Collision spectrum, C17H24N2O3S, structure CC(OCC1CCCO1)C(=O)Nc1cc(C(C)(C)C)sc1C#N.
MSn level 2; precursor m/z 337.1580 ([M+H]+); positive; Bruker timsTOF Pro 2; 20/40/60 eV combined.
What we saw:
+++ (>30%): 85.065 [C5H9O+] / 129.091 [C7H13O2+]
++ (5-30%): 67.055 [C5H7+] / 181.080 [C9H13N2S+] / 207.096 [C11H15N2S+] / 337.159 [C17H25N2O3S+]
+ (<5%): 101.060 [C5H9O2+] / 177.048 [C9H9N2S+] / 191.064 [C10H11N2S+] / 192.072 [C10H12N2S+] / 253.101 [C12H17N2O2S+]
